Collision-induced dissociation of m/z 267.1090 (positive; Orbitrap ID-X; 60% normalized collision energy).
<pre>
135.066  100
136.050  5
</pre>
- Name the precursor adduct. [M+H]+
- Exact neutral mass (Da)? 266.1015
- Formula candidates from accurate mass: C11H14N4O4 (+0.8 ppm), C9H16F2N4OS (+1.6 ppm), C11H22O3S2 (+2.6 ppm), C12H10N8 (-4.2 ppm), C13H21Cl2F (+4.8 ppm); 7 CHNOPSFCl formulas within 5 ppm
- What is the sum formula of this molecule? C11H14N4O4
- 2D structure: Nc1nccc2c1ncn2C1OC(CO)C(O)C1O
